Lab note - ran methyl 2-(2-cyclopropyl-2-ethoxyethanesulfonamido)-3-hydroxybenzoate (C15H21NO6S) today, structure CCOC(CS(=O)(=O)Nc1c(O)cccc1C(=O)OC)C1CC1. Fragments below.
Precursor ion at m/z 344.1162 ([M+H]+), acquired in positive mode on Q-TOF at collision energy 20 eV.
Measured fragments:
S [>30%]:
167.0581 [C8H9NO3+] / 202.0866 / 266.0484 [C12H12NO4S+] / 312.0900 [C14H18NO5S+]
M [5-30%]:
136.0399 [C7H6NO2+] / 149.0272 [C5H9O3S+] / 166.0503 [C8H8NO3+] / 344.1179 [C15H22NO6S+]
CCS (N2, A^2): 174.5
